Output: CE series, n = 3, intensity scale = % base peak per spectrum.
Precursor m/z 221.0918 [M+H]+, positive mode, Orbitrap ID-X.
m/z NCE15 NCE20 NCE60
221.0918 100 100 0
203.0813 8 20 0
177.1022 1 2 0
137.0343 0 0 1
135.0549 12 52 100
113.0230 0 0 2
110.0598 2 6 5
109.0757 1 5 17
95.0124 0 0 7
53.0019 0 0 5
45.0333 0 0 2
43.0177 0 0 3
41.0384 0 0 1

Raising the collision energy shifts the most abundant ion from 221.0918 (C11H13N2O3+) to 135.0549 (C7H7N2O+).
1. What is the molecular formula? C11H12N2O3
2. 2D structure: Cc1cc(NC(=O)C2(C(=O)O)CC2)ccn1
